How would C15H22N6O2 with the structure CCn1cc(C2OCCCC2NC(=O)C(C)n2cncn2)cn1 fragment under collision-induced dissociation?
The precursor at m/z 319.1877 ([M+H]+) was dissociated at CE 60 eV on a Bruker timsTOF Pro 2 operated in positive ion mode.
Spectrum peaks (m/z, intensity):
{"peak_mz": [109.0764, 81.0454, 123.0921, 151.0870, 95.0606, 80.0502, 123.0559, 106.0655],
 "intensity": [100, 81, 29, 16, 15, 9, 8, 7]}
